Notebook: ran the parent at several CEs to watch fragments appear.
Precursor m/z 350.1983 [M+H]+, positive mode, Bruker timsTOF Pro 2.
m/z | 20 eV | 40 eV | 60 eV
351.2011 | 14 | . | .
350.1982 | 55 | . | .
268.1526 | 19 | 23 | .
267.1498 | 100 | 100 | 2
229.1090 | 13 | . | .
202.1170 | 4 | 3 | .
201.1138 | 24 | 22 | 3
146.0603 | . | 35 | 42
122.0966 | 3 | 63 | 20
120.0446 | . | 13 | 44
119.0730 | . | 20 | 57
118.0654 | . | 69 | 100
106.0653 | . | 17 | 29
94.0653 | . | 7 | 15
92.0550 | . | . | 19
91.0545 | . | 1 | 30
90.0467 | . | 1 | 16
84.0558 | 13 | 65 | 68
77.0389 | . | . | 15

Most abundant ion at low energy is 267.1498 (C17H19N2O+); at high energy it is 118.0654 (C8H8N+).
FORMULA: C20H23N5O
SMILES: CCN(C(=O)Cc1ccc(NCc2ncnn2C)cc1)c1ccccc1
